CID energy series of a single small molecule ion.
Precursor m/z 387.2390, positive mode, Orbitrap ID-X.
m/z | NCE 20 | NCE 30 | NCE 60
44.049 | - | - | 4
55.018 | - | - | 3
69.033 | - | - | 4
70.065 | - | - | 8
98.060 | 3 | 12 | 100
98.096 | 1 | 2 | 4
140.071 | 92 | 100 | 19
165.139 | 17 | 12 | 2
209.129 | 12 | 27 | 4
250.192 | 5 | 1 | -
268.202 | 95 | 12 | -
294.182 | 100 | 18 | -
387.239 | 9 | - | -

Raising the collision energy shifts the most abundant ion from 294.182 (C15H24N3O3+) to 98.060 (C5H8NO+).
Ionized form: [M+H]+
Can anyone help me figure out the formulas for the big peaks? 294.182 C15H24N3O3+, 268.202 C14H26N3O2+, 209.129 C11H17N2O2+, 165.139 C10H17N2+, 140.071 C7H10NO2+, 98.060 C5H8NO+
Proposed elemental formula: C21H30N4O3
What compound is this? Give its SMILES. CN(CC1CCN(C(=O)Nc2ccccc2)CC1)C(=O)CCN1CCCC1=O
